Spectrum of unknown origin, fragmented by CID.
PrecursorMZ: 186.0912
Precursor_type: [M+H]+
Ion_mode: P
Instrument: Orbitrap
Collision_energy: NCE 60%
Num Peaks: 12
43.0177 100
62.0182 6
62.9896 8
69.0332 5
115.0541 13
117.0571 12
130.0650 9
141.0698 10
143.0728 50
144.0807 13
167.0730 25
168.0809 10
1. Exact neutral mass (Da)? 185.0841
2. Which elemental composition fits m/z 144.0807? C10H10N+
3. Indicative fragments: 130.0650 = indolylmethyl (quinolinium)
4. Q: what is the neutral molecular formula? C12H11NO
5. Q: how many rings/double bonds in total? 8
6. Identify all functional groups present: ketone; benzene ring; indole
7. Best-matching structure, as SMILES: CC(=O)C=Cc1c[nH]c2ccccc12
